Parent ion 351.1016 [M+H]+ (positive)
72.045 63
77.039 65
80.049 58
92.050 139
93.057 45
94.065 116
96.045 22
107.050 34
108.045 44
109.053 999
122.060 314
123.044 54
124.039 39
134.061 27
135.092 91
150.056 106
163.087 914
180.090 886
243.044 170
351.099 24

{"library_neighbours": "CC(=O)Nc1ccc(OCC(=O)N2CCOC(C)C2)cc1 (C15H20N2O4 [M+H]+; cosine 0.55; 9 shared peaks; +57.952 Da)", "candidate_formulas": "C16H18N2O5S (+1.9 ppm), C12H17F2N4O4P (-3.5 ppm), C14H15ClF4N4 (+6.2 ppm), C20H10N6O (+7.8 ppm), C12H22Cl2F2N2O3 (-9.2 ppm); 113 CHNOPSFCl formulas within 10 ppm", "formula": "C16H18N2O5S", "fragments": "243.044 C9H11N2O4S+, 180.090 C9H12N2O2+, 163.087 C9H11N2O+, 122.060 C7H8NO+, 109.053 C6H7NO+", "smiles": "CNC(=O)COc1cccc(NS(=O)(=O)c2cc(C)ccc2O)c1", "name": "2-[3-(2-hydroxy-5-methylbenzenesulfonamido)phenoxy]-N-methylacetamide", "instrument": "Bruker timsTOF Pro 2", "collision_energy": "20/40/60 eV combined", "ccs": "175.6"}
